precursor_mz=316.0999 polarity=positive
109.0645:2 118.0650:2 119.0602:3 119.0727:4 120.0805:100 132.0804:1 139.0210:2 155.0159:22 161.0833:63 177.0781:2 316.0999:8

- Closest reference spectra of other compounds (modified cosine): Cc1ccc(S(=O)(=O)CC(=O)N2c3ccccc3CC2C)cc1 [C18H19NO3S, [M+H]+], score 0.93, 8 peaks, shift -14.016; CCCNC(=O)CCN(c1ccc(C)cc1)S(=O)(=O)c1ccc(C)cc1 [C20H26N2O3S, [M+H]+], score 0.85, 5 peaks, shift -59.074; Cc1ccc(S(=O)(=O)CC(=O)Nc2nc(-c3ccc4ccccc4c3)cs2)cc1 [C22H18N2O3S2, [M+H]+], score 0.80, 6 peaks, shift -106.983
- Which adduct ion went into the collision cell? [M+H]+
- Best-fit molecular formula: C17H17NO3S
- Top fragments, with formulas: 161.0833 C10H11NO+, 155.0159 C7H7O2S+, 120.0805 C8H10N+, 119.0727 C8H9N+
- Annotated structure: Cc1ccc(S(=O)(=O)CC(=O)N2CCc3ccccc32)cc1
- Assigned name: 1-(2,3-dihydro-1H-indol-1-yl)-2-[(4-methylphenyl)sulfonyl]ethanone
- Instrument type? Orbitrap ID-X
- Energy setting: 30% (normalized)
